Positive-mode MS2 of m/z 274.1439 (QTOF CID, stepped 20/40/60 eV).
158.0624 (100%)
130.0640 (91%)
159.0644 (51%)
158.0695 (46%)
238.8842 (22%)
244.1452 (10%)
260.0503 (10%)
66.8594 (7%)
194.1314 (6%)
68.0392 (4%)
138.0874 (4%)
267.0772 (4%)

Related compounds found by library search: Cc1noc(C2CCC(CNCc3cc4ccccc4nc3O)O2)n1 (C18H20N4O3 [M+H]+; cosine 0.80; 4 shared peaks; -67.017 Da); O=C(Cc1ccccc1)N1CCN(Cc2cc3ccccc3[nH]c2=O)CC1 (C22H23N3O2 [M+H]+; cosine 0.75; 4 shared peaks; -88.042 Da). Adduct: [M+H]+. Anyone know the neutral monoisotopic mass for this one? 273.1365. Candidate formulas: C16H19NO3 (+0.5 ppm), C14H21F2NS (+1.3 ppm), C10H21F2NO5 (-7.9 ppm), C14H16FN5 (-8.6 ppm); 14 CHNOPSFCl formulas within 10 ppm. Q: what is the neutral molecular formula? C16H19NO3. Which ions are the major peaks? 158.0624 C10H8NO+, 130.0640 C9H8N+. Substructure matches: ester; benzene ring; pyridine. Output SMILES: CCC(CC)C(=O)OCc1cc2ccccc2[nH]c1=O.
